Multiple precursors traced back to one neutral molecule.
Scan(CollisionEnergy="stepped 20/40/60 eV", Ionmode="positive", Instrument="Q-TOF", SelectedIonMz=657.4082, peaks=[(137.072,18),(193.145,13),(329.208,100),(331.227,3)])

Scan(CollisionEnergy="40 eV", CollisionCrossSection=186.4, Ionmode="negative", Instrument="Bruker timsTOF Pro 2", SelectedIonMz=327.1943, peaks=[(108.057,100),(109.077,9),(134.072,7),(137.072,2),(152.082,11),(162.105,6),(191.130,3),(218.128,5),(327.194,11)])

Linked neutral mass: 328.2005 from 657.4082 as [2M+H]+; 328.2016 from 327.1943 as [M-H]-
1. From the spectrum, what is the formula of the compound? C17H24N6O
2. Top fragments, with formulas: from the [M-H]- precursor, 162.105 C9H12N3-, 152.082 C7H10N3O-, 134.072 C7H8N3-, 109.077 C6H9N2-, 108.057 C5H6N3-
3. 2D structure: CCCc1cc(C(=O)N2CCC(Nc3ccc(C)nn3)CC2)[nH]n1
